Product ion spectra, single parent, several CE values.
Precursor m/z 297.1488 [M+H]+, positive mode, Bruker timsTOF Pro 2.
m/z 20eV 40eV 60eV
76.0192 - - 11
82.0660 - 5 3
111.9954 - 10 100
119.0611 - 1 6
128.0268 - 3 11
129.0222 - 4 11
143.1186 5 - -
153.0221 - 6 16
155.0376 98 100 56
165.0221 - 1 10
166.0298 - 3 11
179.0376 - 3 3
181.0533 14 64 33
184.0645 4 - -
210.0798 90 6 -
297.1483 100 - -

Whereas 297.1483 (C14H22ClN4O+) is the most intense fragment under gentle conditions, 111.9954 (C5H3ClN+) prevails under harsh ones.
fragments	210.0798 C10H13ClN3+; 181.0533 C9H10ClN2+; 165.0221 C8H6ClN2+; 155.0376 C7H8ClN2+; 153.0221 C7H6ClN2+; 129.0222 C5H6ClN2+; 111.9954 C5H3ClN+; 76.0192 C5H2N+
formula	C14H21ClN4O
smiles	CCCNC(=O)CN1CCN(c2cc(Cl)ccn2)CC1
name	2-[4-(4-chloropyridin-2-yl)piperazin-1-yl]-N-propylacetamide
